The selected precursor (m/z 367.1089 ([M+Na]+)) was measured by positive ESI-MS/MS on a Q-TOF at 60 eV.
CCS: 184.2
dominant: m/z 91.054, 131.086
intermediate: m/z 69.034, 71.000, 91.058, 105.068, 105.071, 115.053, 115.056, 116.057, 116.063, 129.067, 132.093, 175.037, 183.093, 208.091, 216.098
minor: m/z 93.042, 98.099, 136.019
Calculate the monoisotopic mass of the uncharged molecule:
344.1195
Report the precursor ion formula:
C18H20N2NaO3S+
Give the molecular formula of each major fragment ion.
136.019 C5H7NNaS+; 132.093 C10H12+; 131.086 C10H11+; 116.063 C9H8+; 115.053 C9H7+; 105.071 C8H9+; 91.054 C7H7+
Write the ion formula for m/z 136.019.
C5H7NNaS+
Neutral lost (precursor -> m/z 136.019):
C13H13NO3
Structurally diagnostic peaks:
91.054 = benzyl/tropylium
Deduce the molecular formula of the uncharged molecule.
C18H20N2O3S
How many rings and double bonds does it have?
10
Functional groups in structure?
amide; sulfonamide; benzene ring
Write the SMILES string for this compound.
CC(=O)Nc1ccc(S(=O)(=O)NC2CCc3cc(C)ccc32)cc1
